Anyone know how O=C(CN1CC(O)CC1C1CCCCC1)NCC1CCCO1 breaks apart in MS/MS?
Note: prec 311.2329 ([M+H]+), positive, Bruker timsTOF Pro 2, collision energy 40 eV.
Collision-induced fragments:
182.1545	100	C11H20NO+
100.0760	89	C5H10NO+
164.1439	28	C11H18N+
82.0653	19	C5H8N+
86.0605	14	C4H8NO+
102.0918	14	C5H12NO+
135.1172	14	C10H15+
93.0702	11	C7H9+
67.0545	9	C5H7+
109.1018	8	C8H13+
114.0918	7	C6H12NO+
197.1287	7	C10H17N2O2+
107.0857	7	C8H11+
85.0651	7	C5H9O+
79.0547	7	C6H7+
91.0549	5	C7H7+
68.0499	5	C4H6N+
95.0859	5	C7H11+
81.0703	4	C6H9+
311.2336	4	C17H31N2O3+
